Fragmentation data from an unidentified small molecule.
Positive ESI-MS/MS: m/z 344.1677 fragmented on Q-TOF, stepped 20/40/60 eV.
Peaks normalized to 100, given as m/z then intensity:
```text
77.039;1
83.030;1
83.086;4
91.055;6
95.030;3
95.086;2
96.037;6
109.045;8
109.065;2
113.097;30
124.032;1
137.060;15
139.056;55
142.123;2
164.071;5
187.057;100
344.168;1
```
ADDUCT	[M+H]+
NEUTRAL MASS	343.1595
FRAGMENTS	187.057 C9H9F2O2+, 139.056 C8H8FO+, 113.097 C7H13O+, 109.045 C7H6F+, 91.055 C7H7+, 83.086 C6H11+
FORMULA	C17H23F2NO4
SMILES	COc1ccc(CNC(=O)C2OCCC2C(C)C)c(OC(F)F)c1
